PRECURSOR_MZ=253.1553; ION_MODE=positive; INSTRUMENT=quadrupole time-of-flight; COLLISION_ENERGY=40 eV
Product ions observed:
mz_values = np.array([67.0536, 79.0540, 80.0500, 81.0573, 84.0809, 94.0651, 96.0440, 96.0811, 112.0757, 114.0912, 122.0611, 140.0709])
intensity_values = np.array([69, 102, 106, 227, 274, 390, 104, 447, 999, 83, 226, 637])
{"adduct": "[M+H]+", "formula": "C13H20N2O3", "smiles": "CN1CCC(C(=O)N2CC(O)(C3CC3)C2)CC1=O"}
